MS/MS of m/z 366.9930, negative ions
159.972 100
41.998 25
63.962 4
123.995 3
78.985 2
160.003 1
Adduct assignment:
[M+HCOO]-
MolecularFormula:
C11H12Cl2N2O3S
What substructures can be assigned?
sulfone, urea, benzene ring, aryl chloride
Can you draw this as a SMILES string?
O=C(Nc1ccc(Cl)c(Cl)c1)NC1CCS(=O)(=O)C1
Instrument:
Orbitrap ID-X
Collision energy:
60% (normalized)
